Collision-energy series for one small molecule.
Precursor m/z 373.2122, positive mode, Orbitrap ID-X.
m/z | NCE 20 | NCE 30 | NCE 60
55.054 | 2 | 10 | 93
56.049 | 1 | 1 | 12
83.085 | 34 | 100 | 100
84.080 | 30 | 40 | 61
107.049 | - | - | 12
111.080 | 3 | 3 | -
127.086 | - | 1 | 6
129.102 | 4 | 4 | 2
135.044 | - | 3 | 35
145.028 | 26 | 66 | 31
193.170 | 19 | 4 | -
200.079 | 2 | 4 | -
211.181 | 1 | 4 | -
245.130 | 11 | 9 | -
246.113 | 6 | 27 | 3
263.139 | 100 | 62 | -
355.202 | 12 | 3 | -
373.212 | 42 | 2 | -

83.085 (C6H11+) becomes the base peak at high energy, while 263.139 (C14H19N2O3+) holds that role at low energy.
adduct: [M+H]+
fragments: 355.202 C21H27N2O3+; 263.139 C14H19N2O3+; 246.113 C14H16NO3+; 193.170 C12H21N2+; 145.028 C9H5O2+; 135.044 C8H7O2+; 107.049 C7H7O+; 84.080 C5H10N+
formula: C21H28N2O4
smiles: O=C(O)c1ccc(CC(=O)N2CCC(NC(=O)C3CCCCC3)CC2)cc1
